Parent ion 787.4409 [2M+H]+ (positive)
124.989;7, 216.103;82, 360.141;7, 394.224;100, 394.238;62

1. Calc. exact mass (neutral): 393.2165
2. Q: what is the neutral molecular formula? C22H27N5O2
3. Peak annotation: 394.224 C22H28N5O2+, 216.103 C13H14NO2+
4. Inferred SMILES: O=C(NCc1nnc(C2CC2)n1C1CC1)C1CCCCN1C(=O)c1ccccc1
5. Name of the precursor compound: 1-benzoyl-N-[(4,5-dicyclopropyl-4H-1,2,4-triazol-3-yl)methyl]piperidine-2-carboxamide
6. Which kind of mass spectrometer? Bruker timsTOF Pro 2
7. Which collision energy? 40 eV
8. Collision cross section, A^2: 277.1
